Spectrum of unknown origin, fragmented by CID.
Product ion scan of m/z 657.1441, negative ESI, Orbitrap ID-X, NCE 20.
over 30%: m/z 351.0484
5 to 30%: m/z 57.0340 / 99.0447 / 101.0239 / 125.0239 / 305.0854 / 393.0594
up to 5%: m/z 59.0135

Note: [M-H]- assumed; M = 657.1441 + 1.0073 = 658.1514 Da.
Exam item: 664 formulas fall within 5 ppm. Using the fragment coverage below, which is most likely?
C37H19FN8O4 +0.1 ppm, 100%
C32H32Cl2F4O6 +0.3 ppm, 100%
C28H30N6O9S2 -0.3 ppm, 100%
C39H22F4N2O4 -0.3 ppm, 100%
C31H30O16 -3.1 ppm, 100%
Rather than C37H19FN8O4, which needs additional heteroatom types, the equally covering C31H30O16 is selected (-3.1 ppm, RDBE 17).
Explaining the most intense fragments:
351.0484 C19H11O7-, loss of C12H18O9
305.0854 C12H17O9-, loss of C19H12O7
125.0239 C6H5O3-, loss of C25H24O13
101.0239 C4H5O3-, loss of C27H24O13
99.0447 C5H7O2-, loss of C26H22O14
Spectrum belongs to HY-N8128 (C31H30O16); structure given as COc1cc2cc(Oc3ccc4ccc(=O)oc4c3)c(=O)oc2cc1OC1OC(COC(=O)CC(C)(O)CC(=O)O)C(O)C(O)C1O.
Metabolite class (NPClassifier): Shikimates and Phenylpropanoids / Coumarins / Simple coumarins
Family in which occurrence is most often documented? Thymelaeaceae
